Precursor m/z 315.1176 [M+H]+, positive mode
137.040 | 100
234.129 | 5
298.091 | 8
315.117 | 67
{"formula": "C14H19FN2O3S", "precursor_ion": "C14H20FN2O3S+", "smiles": "c1(C)ccc(F)c(C(=O)N2CCCC(CS(N)(=O)=O)C2)c1", "instrument": "Bruker timsTOF Pro 2", "collision_energy": "20 eV", "ccs": "166.0"}
